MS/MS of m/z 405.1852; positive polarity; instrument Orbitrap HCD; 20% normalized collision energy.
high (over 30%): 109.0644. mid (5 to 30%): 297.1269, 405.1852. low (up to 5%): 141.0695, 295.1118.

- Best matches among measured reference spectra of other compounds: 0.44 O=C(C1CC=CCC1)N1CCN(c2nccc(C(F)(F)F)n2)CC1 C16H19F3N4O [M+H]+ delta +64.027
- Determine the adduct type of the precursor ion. [M+H]+
- Formula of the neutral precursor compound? C21H28N2O4S
- Product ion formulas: 297.1269 C14H21N2O3S+; 109.0644 C7H9O+
- Product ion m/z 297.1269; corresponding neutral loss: C7H8O
- In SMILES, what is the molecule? CC(=O)c1cccc(S(=O)(=O)NCC2CCN(Cc3cc(C)oc3C)CC2)c1
